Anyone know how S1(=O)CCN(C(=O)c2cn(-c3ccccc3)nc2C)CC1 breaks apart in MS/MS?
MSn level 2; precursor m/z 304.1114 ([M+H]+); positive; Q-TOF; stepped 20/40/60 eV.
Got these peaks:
116.0504 [5] | 130.0661 [5] | 144.0454 [10] | 157.0767 [4] [C10H9N2+] | 158.0609 [4] | 158.0845 [7] [C10H10N2+] | 159.0926 [7] [C10H11N2+] | 185.0721 [74] [C11H9N2O+] | 203.0826 [27] | 304.1123 [100] [C15H18N3O2S+]
